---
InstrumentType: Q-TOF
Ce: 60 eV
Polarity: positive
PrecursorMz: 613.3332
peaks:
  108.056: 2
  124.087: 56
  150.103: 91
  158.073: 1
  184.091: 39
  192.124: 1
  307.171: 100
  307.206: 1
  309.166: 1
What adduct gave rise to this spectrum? [2M+H]+. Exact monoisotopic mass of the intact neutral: 306.1627. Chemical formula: C14H22N6S. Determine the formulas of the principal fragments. 307.171 C14H23N6S+, 184.091 C8H14N3S+, 150.103 C8H12N3+, 124.087 C6H10N3+. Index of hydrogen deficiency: 7. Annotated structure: C1CCc2nnc(C(C)Nc3nc(C(C)(C)C)ns3)n2C1.
